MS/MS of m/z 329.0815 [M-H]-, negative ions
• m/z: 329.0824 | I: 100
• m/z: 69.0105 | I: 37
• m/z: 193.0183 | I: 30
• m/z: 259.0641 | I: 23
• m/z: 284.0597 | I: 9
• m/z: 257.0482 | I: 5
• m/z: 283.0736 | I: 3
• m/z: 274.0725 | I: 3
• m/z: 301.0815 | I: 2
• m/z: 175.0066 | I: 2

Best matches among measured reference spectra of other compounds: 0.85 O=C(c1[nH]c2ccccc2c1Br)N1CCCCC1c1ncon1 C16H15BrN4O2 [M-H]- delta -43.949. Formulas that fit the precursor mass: C16H15ClN4O2 (+1.3 ppm), C14H16F6S (+3.3 ppm), C12H8F2N10 (-4.2 ppm), C15H20FO3PS (+10.0 ppm); 83 CHNOPSFCl formulas within 10 ppm. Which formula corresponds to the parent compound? C16H15ClN4O2. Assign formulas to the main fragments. 259.0641 C14H12ClN2O-, 193.0183 C9H6ClN2O-, 69.0105 C2HN2O-. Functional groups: amide, benzene ring, indole, piperidine, aryl chloride. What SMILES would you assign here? O=C(c1cc2cc(Cl)ccc2[nH]1)N1CCCCC1c1ncon1. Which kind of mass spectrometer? Bruker timsTOF Pro 2. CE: 20 eV. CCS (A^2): 178.6.
